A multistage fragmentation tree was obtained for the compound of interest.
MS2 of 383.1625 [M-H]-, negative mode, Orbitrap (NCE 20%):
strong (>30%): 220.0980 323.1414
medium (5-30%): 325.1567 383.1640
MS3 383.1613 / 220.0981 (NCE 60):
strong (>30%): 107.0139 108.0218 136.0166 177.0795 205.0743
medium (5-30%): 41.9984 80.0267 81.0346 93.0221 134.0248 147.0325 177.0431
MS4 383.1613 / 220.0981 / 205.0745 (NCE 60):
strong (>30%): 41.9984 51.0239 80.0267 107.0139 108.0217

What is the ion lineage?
C21H23N2O5-, minus C9H9NO2 gives C12H14NO3-, minus CH3 gives C11H11NO3-
Q: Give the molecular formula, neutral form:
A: C21H24N2O5
Q: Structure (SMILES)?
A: COc1ccc(NC(=O)COc2ccc(C(=O)N3CCCC3)cc2OC)cc1
